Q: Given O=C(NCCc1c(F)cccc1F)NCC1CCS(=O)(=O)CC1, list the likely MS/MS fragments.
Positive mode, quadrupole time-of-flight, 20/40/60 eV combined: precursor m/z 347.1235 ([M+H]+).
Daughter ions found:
164.0749; 1000 | 147.0486; 801 | 81.0703; 498 | 141.0519; 471 | 158.0785; 281 | 347.1256; 132 | 101.0393; 131 | 121.0456; 115 | 79.0550; 113 | 166.0707; 60 | 149.0444; 37 | 77.0389; 26
